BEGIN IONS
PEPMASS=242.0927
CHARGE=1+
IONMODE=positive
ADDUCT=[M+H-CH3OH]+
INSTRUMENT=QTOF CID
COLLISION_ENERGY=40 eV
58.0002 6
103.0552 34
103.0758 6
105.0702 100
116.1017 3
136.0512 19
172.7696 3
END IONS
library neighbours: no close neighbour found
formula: C14H15N3O3
precursor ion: C13H12N3O2+
smiles: COC(=O)c1[nH]ncc1NC(=O)C(C)c1ccccc1
